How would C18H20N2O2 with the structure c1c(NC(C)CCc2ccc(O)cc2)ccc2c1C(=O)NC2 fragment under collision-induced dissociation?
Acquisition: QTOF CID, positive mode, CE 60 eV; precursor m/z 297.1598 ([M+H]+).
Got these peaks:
LARGE:
77.039 [C6H5+] 106.065 [C7H8N+] 107.050 [C7H7O+] 131.060 [C8H7N2+]
MEDIUM:
79.054 [C6H7+] 120.045 [C7H6NO+] 132.046 [C8H6NO+] 149.073 [C8H9N2O+]
Ion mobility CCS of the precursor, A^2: 165.8
